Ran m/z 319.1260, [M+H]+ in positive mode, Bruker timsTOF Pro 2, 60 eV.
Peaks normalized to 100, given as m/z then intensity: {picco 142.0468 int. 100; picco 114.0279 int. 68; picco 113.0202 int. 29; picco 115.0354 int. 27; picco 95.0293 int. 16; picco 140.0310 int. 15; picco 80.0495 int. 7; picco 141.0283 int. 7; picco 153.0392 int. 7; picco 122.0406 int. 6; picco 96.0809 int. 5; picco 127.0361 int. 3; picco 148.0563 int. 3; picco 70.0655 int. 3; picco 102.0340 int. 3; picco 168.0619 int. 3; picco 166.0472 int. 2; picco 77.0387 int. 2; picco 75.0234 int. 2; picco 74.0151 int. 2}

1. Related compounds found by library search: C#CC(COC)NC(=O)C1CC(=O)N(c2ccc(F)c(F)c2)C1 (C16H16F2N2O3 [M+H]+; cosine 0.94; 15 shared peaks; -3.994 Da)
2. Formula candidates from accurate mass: C17H16F2N2O2 (+2.3 ppm), C17H19FN2OS (-4.7 ppm), C14H20F2N2O2S (-8.3 ppm), C16H18N2O5 (-9.0 ppm), C12H14F4N6 (-9.1 ppm); 55 CHNOPSFCl formulas within 10 ppm
3. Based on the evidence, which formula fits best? C17H16F2N2O2
4. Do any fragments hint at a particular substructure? 70.0655 = pyrrolinium (proline/pyrrolidine immonium)
5. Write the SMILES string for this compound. C#CCN(C(=O)C1CC(=O)N(c2ccc(F)c(F)c2)C1)C1CC1
